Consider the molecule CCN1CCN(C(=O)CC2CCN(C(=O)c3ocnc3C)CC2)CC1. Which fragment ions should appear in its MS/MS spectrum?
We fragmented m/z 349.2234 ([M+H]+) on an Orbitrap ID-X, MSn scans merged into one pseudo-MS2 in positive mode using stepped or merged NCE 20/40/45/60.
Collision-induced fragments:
# mz	height
44.0495	31
54.0338	10
56.0494	4
58.0650	2
72.0806	31
82.0286	22
83.0488	6
84.0807	4
85.0759	4
87.0915	4
110.0235	31
113.1072	9
115.1228	100
191.0815	16
235.1080	2
266.1866	5
349.2232	46
